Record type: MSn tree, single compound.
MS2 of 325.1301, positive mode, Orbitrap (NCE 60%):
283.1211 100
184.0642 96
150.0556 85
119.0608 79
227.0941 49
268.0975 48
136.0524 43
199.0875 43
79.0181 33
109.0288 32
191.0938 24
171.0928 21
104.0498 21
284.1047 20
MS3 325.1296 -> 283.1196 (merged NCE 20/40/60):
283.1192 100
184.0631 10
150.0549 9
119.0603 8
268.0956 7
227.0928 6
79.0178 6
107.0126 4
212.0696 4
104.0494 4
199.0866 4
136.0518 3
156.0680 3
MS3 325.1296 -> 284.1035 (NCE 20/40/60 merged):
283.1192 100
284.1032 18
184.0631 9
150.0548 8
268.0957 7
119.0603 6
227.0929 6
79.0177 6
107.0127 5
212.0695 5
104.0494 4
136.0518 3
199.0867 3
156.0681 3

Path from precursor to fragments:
C17H17N4O3+ -(C2H2O)-> C15H15N4O2+
C17H17N4O3+ -(C2H3N)-> C15H14N3O3+
Q: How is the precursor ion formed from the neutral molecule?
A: [M+H]+
Q: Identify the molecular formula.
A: C17H16N4O3
Q: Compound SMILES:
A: CC(=O)Nc1cc2nn(-c3ccc4c(c3)OCCO4)nc2cc1C
